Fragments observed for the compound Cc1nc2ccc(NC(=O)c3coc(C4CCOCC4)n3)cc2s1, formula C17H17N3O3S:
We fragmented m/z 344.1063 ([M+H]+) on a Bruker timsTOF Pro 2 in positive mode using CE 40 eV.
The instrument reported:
94.066 117
96.081 81
106.066 88
122.060 106
123.068 43
124.076 116
134.060 88
136.076 48
150.001 45
150.055 229
152.071 201
162.055 86
180.066 614
191.028 999
326.096 57
344.106 43
